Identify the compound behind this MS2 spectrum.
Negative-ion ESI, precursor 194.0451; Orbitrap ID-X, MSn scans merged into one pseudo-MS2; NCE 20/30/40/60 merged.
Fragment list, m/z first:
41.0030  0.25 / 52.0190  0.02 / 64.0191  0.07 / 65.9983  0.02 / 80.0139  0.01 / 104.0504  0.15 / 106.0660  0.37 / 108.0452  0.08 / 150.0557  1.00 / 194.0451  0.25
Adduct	[M-H]-
Neutral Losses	CO2 (carbon dioxide) to 150.0557
Formula	C9H9NO4
Smiles	Oc1cc(=O)n2c(c1C(=O)O)CCC2
